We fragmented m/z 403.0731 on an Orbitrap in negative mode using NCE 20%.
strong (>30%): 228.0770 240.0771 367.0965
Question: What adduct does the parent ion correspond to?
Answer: [M+Cl]-
Question: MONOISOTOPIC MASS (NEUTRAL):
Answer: 368.1040
Question: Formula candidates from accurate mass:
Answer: C19H25ClOS2 (+0.4 ppm), C25H17FS (+0.5 ppm), C19H17ClN4O2 (-0.8 ppm), C17H21O7P (+3.3 ppm); 66 CHNOPSFCl formulas within 5 ppm
Question: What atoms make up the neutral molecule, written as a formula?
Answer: C19H17ClN4O2
Question: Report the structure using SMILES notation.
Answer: O=C(NCc1nc2ccccc2[nH]1)C1CC(=O)N(c2ccc(Cl)cc2)C1
Question: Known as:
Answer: N-[(1H-1,3-benzodiazol-2-yl)methyl]-1-(4-chlorophenyl)-5-oxopyrrolidine-3-carboxamide
